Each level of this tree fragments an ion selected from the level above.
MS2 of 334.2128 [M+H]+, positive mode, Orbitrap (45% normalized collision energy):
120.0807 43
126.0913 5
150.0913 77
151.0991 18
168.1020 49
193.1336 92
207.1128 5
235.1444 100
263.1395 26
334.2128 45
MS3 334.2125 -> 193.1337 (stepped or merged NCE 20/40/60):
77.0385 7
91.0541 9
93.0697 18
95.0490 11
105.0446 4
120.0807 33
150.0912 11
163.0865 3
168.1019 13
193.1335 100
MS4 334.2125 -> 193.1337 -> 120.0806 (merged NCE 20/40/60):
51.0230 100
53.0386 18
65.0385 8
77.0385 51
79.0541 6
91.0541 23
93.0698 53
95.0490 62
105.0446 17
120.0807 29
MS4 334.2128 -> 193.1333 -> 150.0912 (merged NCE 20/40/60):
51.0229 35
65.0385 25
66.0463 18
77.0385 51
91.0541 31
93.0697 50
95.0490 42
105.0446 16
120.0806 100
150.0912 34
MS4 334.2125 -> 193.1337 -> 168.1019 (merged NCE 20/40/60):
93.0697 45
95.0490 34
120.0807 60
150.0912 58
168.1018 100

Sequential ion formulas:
C18H28N3O3+ -(C7H11NO2)-> C11H17N2O+ -(C3H7NO)-> C8H10N+
C18H28N3O3+ -(C7H11NO2)-> C11H17N2O+ -(C2H5N)-> C9H12NO+
Question: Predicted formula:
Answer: C18H27N3O3
Question: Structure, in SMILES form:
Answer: COc1c(C)cnc(CN2CCOC(C(=O)N3CCCC3)C2)c1C
Question: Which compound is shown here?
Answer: 4-[(4-methoxy-3,5-dimethylpyridin-2-yl)methyl]-2-(pyrrolidine-1-carbonyl)morpholine
